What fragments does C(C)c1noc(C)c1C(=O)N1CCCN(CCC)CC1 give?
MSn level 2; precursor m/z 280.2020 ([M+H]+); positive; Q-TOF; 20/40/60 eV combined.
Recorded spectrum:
MAJOR:
68.0132 [C3H2NO+], 96.0446 [C5H6NO+], 138.0555 [C7H8NO2+], 195.1134 [C10H15N2O2+], 280.2025 [C15H26N3O2+]
MODERATE:
237.1602 [C13H21N2O2+]
MINOR:
86.0963 [C5H12N+], 98.0965 [C6H12N+], 100.1122 [C6H14N+], 141.1390 [C8H17N2+], 143.1545 [C8H19N2+], 167.0814 [C8H11N2O2+], 223.1438 [C12H19N2O2+]
